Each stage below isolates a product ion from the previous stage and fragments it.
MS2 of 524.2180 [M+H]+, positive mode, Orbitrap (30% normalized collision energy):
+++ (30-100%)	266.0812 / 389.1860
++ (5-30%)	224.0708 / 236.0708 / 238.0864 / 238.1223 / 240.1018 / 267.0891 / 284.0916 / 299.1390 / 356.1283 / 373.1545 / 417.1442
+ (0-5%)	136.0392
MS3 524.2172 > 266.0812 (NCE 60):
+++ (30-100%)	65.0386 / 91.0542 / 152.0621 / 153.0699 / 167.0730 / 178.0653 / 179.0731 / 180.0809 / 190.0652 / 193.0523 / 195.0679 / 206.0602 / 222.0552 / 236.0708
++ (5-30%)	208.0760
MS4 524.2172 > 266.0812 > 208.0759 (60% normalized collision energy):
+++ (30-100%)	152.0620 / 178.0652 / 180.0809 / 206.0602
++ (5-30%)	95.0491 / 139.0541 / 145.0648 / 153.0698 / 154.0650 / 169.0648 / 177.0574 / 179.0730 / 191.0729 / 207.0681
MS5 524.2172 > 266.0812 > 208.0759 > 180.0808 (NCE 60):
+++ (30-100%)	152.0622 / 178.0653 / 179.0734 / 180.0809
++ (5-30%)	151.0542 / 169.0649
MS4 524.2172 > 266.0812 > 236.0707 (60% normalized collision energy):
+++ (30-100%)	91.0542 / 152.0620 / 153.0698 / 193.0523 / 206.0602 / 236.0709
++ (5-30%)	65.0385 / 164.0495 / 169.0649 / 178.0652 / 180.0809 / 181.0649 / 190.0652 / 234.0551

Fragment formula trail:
C31H30N3O5+ -(C15H18N2O2)-> C16H12NO3+ -(C2H2O2)-> C14H10NO+ -(CO)-> C13H10N+
C31H30N3O5+ -(C15H18N2O2)-> C16H12NO3+ -(CH2O)-> C15H10NO2+
What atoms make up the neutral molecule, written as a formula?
C31H29N3O5
Structure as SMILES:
COc1ccc(C2Nc3cccc(O)c3C(=O)N2Cc2ccccc2)cc1COc1ccc(NC(C)=O)cc1
